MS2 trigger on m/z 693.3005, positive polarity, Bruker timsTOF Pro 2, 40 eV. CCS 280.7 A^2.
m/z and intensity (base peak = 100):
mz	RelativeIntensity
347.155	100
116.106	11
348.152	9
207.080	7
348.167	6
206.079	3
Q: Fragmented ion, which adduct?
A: [2M+H]+
Q: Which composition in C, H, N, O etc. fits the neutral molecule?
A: C17H22N4O2S
Q: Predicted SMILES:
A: n1nc(-c2cc(C)cc(C)c2)sc1NC(=O)NCC1CCC(O)C1
